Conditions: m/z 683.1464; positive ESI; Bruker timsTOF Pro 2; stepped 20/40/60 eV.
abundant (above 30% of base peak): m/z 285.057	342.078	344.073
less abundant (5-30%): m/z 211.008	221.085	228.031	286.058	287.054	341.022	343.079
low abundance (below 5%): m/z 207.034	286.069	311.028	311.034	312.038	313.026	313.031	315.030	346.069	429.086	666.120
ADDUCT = [2M+H]+
NEUTRAL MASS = 341.0698
FORMULA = C15H17Cl2N3O2
PRECURSOR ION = C30H35Cl4N6O4+
RDBE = 8
GROUPS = amide, urea, benzene ring, aryl chloride
SMILES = CNC(=O)NCC(=O)N1CC=C(c2ccc(Cl)c(Cl)c2)CC1
NAME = 1-{2-[4-(3,4-dichlorophenyl)-1,2,3,6-tetrahydropyridin-1-yl]-2-oxoethyl}-3-methylurea
